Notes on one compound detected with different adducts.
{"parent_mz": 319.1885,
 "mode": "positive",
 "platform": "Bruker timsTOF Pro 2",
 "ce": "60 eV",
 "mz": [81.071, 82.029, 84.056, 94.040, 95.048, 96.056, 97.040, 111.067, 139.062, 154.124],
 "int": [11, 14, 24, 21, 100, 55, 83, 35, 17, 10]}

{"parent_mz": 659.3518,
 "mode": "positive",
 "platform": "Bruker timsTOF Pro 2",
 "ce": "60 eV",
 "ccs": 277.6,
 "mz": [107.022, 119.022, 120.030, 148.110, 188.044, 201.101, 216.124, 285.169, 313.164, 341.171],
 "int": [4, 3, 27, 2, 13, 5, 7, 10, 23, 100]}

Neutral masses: 318.1812 from 319.1885 as [M+H]+; 318.1813 from 659.3518 as [2M+Na]+.
FORMULA: C15H22N6O2
FRAGMENTS: from the [2M+Na]+ precursor, 341.171 C15H22N6NaO2+, 120.030 C4H2N5+, 107.022 C3H4N2NaO+
SMILES: Cc1nc(Cn2cc(C(=O)NCC3(C)CCCCC3)nn2)no1
